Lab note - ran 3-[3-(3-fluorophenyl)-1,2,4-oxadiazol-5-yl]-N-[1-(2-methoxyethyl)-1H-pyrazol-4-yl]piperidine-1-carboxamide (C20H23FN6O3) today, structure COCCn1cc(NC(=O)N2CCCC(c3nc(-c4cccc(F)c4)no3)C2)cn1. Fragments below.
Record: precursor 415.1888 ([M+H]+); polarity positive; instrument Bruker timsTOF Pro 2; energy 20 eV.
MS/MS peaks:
s (>30%): 168.077,415.190. m (5-30%): 163.031,246.104,248.120,274.099. w (<5%): 94.066,138.055,149.052.
